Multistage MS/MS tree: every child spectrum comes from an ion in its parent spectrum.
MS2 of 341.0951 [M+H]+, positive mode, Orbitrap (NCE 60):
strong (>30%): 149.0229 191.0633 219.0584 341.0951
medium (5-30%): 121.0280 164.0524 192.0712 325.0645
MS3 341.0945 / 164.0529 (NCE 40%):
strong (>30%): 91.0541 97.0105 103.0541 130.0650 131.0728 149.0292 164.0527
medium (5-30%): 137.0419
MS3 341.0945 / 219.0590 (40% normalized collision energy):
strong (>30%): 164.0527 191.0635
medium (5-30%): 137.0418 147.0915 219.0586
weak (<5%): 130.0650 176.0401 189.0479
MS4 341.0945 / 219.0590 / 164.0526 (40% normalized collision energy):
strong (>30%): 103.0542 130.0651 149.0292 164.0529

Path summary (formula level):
C18H17N2O3S+, minus C7H6O2 gives C11H11N2OS+, minus C2HNO gives C9H10NS+
Question: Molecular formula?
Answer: C18H16N2O3S
Question: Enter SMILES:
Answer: Cc1nc2sc(C(=O)c3ccc4c(c3)OCO4)c(N)c2c(C)c1C
